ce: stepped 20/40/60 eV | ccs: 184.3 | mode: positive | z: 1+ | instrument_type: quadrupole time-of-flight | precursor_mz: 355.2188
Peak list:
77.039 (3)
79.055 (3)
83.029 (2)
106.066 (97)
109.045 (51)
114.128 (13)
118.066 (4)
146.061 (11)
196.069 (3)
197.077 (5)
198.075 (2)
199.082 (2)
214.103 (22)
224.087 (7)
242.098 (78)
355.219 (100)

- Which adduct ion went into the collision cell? [M+H]+
- Candidate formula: C22H27FN2O
- List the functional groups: amide; tertiary amine; benzene ring; aryl fluoride
- Name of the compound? N-(2-{[cyclohexyl(methyl)amino]methyl}phenyl)-2-(4-fluorophenyl)acetamide
- Structural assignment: CN(Cc1ccccc1NC(=O)Cc1ccc(F)cc1)C1CCCCC1
